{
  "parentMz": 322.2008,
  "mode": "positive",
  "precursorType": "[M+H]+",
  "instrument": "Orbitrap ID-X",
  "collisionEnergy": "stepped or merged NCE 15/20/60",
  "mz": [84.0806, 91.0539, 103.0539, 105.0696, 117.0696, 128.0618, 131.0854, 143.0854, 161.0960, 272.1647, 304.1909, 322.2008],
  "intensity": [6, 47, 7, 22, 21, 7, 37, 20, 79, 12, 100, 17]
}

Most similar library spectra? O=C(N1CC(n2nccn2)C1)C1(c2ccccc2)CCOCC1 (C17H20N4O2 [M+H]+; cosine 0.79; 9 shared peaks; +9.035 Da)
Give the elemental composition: C18H27NO4
Key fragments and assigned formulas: 304.1909 C18H26NO3+, 161.0960 C11H13O+, 91.0539 C7H7+
Which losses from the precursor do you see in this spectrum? H2O (water) to 304.1909
Output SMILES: COCCC(C)(O)CNC(=O)C1(c2ccccc2)CCOCC1
